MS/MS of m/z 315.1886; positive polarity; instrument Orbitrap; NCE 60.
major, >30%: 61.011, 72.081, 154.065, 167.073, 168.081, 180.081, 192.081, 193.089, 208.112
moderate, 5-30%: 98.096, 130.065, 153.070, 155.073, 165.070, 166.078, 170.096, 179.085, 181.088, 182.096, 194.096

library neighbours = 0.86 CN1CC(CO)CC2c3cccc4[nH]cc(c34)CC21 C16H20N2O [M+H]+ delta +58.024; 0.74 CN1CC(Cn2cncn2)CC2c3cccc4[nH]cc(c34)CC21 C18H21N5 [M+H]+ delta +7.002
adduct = [M+H]+
candidate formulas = C11H22N8O3 (-0.5 ppm), C17H28FO2P (+0.7 ppm), C19H26N2S (-1.1 ppm), C14H29F2O3P (-2.9 ppm); 12 CHNOPSFCl formulas within 5 ppm
formula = C19H26N2S
fragments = 193.089 C14H11N+; 167.073 C12H9N+; 154.065 C11H8N+
groups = tertiary amine; thioether; benzene ring; indole; piperidine
smiles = c12c3c[nH]c1cccc2C1CC(CSC)CN(CCC)C1C3
name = pergolide
